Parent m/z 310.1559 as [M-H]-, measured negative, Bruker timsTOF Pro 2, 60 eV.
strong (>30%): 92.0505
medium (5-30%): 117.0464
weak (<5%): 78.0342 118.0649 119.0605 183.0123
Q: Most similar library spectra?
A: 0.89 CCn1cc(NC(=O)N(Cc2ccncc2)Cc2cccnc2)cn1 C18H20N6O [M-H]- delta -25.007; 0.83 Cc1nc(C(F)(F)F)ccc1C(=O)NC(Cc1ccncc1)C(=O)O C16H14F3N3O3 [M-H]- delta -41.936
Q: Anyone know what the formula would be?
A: C18H21N3O2
Q: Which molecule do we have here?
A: 2-[(3-methyl-4-phenylpiperazin-1-yl)methyl]pyridine-3-carboxylic acid
Q: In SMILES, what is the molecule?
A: c1ccc(N2CCN(Cc3ncccc3C(=O)O)CC2C)cc1
